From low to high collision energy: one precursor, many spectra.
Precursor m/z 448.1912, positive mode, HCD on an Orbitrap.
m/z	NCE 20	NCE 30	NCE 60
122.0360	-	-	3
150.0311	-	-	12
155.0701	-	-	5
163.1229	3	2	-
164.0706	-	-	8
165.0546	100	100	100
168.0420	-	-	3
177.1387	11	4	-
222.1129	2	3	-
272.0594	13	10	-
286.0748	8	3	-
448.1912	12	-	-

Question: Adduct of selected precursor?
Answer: [M+H]+
Question: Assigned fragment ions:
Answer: 272.0594 C11H14NO5S+; 177.1387 C11H17N2+; 165.0546 C9H9O3+; 150.0311 C8H6O3+
Question: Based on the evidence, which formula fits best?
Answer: C22H29N3O5S
Question: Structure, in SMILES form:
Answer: COc1cccc(OC)c1C(=O)NCCS(=O)(=O)N1CCN(Cc2ccccc2)CC1
